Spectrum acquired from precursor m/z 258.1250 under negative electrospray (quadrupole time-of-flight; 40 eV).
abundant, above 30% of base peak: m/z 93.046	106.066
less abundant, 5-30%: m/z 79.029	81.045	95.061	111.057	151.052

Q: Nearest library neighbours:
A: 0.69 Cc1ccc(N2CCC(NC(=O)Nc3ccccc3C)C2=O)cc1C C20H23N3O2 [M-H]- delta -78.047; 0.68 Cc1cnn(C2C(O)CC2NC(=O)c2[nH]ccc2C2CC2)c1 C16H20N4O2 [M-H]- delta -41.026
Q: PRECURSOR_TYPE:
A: [M-H]-
Q: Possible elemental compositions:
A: C14H17N3O2 (+0.8 ppm), C11H18FN3O3 (-3.6 ppm), C9H18ClN7 (+4.1 ppm); 12 CHNOPSFCl formulas within 10 ppm
Q: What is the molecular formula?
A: C14H17N3O2
Q: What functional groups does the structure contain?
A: amide; alcohol; benzene ring; pyrazole
Q: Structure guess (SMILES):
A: Cc1cccc(NC(=O)Cn2cc(CCO)cn2)c1
